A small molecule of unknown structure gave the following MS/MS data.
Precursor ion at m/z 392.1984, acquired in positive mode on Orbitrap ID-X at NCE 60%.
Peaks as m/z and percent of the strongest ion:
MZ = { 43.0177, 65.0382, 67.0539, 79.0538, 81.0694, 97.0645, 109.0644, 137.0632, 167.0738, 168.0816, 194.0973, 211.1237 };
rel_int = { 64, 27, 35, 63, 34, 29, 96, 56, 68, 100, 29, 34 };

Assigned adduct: [M+H]+. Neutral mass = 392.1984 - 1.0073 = 391.1911 Da.
Mass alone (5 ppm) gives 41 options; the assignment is C20H26FN3O4, error +1.0 ppm, RDBE 9.
Fragment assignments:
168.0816 C9H11FNO+, loss of C11H16N2O3
167.0738 C9H10FNO+, loss of C11H17N2O3
137.0632 C8H8FN+, loss of C12H19N2O4
109.0644 C7H9O+, loss of C13H18FN3O3
79.0538 C6H7+, loss of C14H20FN3O4
67.0539 C5H7+, loss of C15H20FN3O4
43.0177 C2H3O+, loss of C18H24FN3O3
Annotation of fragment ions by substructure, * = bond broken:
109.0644 *CC(*)c1ccc(C)o1
Formula C20H26FN3O4 - structure COCC(NC(=O)N1CCN(c2ccc(F)c(OC)c2)CC1)c1ccc(C)o1.
